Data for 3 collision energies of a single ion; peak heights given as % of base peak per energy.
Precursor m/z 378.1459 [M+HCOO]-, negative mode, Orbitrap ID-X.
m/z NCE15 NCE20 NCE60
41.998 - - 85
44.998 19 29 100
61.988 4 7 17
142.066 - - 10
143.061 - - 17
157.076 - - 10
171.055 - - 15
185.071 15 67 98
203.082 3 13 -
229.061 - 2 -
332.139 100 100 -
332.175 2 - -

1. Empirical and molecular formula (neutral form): C20H19N3O2
2. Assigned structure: CC(NC(=O)Cn1cnc(-c2ccccc2)cc1=O)c1ccccc1
